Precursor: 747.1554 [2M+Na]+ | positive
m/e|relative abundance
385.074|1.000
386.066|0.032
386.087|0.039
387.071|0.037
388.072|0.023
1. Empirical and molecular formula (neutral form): C19H14N4O2S
2. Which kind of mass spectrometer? Bruker timsTOF Pro 2
3. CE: 20/40/60 eV combined
4. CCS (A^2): 267.6
